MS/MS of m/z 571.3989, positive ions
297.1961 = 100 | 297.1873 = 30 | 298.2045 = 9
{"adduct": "[2M+Na]+", "formula": "C17H26N2O", "precursor_ion": "C34H52N4NaO2+", "instrument": "Bruker timsTOF Pro 2", "collision_energy": "60 eV", "ccs": "259.8"}
